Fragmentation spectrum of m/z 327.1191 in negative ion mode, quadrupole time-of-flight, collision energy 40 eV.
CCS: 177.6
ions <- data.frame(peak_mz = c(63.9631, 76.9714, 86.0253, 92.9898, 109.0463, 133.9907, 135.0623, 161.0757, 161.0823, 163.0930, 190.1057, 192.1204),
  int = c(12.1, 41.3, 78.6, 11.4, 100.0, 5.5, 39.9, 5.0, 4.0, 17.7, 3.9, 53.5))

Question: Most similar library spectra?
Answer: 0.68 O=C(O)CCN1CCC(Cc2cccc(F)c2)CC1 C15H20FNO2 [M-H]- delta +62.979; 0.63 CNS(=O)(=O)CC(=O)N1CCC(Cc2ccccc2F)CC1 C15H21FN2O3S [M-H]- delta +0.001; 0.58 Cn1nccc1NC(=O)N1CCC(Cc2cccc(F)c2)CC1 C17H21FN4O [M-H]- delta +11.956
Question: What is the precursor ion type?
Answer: [M-H]-
Question: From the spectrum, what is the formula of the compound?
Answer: C15H21FN2O3S
Question: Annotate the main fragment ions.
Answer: 135.0623 C9H8F-, 109.0463 C7H6F-, 76.9714 CHO2S-
Question: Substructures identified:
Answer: amide; sulfonamide; benzene ring; piperidine; aryl fluoride
Question: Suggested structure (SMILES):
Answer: CNS(=O)(=O)CC(=O)N1CCC(Cc2ccc(F)cc2)CC1
Question: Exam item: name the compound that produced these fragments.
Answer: 2-{4-[(4-fluorophenyl)methyl]piperidin-1-yl}-N-methyl-2-oxoethane-1-sulfonamide
